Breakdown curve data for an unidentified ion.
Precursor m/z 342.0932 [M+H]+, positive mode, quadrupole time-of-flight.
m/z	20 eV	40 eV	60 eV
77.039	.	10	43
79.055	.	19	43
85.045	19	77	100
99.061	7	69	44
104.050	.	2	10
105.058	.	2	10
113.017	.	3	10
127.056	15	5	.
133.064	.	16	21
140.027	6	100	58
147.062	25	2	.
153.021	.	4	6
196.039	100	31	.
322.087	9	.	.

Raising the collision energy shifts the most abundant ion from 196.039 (C7H7ClN5+) to 85.045 (C5H6F+).
Fragments: 196.039 C7H7ClN5+, 147.062 C7H9F2O+, 140.027 C7H7ClN+, 127.056 C7H8FO+, 99.061 C6H8F+, 85.045 C5H6F+, 79.055 C6H7+, 77.039 C6H5+
Formula: C14H14ClF2N5O
Name: N-[5-chloro-2-(1H-1,2,3,4-tetrazol-5-yl)phenyl]-2-(3,3-difluorocyclopentyl)acetamide
Smiles: O=C(CC1CCC(F)(F)C1)Nc1cc(Cl)ccc1-c1nnn[nH]1
